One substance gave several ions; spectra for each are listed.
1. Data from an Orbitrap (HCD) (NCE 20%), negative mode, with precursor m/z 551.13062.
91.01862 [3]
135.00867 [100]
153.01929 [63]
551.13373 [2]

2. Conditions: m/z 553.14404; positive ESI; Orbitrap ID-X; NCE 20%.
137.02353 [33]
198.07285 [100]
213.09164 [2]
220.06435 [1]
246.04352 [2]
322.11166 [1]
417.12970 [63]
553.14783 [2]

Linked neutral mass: 552.1379 from 551.13062 as [M-H]-, 552.1368 from 553.14404 as [M+H]+
Which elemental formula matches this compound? C28H23ClF2N4O4. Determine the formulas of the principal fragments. from the [M-H]- precursor, 135.00867 C7H3O3-; 91.01862 C6H3O-. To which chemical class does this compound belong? Benzene and substituted derivatives / Anilides. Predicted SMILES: c1cc(CNC(=O)C(F)F)ccc1CN(C(=O)c1ccc(O)cc1O)c1ccc(-c2nc(Cl)ncc2C)cc1.
